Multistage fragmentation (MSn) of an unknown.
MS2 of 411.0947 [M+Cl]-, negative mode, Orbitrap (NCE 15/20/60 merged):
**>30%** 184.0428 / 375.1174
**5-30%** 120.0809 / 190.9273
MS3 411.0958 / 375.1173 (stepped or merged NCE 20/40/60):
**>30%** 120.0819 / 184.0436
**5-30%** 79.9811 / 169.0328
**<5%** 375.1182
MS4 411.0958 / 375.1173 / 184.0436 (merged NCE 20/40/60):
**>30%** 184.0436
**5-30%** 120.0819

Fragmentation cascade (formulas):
C19H21ClFN2O3S-, minus ClH gives C19H20FN2O3S-, minus C11H10FNO gives C8H10NO2S-
1. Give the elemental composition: C19H21FN2O3S
2. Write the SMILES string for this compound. c1cc(F)ccc1N1CC(CNS(=O)(=O)c2ccc(C)c(C)c2)CC1=O
